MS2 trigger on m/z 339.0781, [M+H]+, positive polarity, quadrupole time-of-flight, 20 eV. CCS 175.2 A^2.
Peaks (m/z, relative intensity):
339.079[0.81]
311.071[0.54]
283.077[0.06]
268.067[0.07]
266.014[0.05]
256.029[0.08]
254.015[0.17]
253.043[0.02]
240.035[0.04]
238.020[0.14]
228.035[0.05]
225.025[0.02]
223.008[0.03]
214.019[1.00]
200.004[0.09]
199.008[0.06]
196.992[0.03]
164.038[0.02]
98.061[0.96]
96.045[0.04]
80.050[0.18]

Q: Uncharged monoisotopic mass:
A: 338.0701
Q: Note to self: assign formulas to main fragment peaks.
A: 214.019 C10H10Cl2N+; 200.004 C9H8Cl2N+; 199.008 C10H9Cl2+; 196.992 C10H7Cl2+; 98.061 C5H8NO+; 96.045 C5H6NO+; 80.050 C5H6N+
Q: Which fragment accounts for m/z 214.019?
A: C10H10Cl2N+
Q: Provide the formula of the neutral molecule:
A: C15H16Cl2N4O
Q: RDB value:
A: 9
Q: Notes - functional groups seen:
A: amide, benzene ring, aryl chloride
Q: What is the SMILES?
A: CCn1cc(C(=O)N2CCc3cc(Cl)cc(Cl)c3C2C)nn1
Q: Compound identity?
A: 6,8-dichloro-2-(1-ethyl-1H-1,2,3-triazole-4-carbonyl)-1-methyl-1,2,3,4-tetrahydroisoquinoline
